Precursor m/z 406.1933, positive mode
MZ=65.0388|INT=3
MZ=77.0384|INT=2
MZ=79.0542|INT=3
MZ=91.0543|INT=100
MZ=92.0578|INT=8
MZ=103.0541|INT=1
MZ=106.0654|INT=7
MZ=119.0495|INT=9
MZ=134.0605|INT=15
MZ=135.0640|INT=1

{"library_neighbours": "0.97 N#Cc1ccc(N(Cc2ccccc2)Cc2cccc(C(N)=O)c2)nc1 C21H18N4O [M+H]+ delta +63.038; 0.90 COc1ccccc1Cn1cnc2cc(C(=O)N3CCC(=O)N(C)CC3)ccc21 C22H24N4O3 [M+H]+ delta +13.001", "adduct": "[M+H]+", "neutral_mass": "405.1853", "formula": "C24H24FN3O2", "precursor_ion": "C24H25FN3O2+", "name": "3-{[benzyl({[2-(4-fluorophenyl)ethyl]carbamoyl})amino]methyl}benzamide", "smiles": "NC(=O)c1cccc(CN(Cc2ccccc2)C(=O)NCCc2ccc(F)cc2)c1", "instrument": "Bruker timsTOF Pro 2", "collision_energy": "60 eV", "ccs": "190.0"}
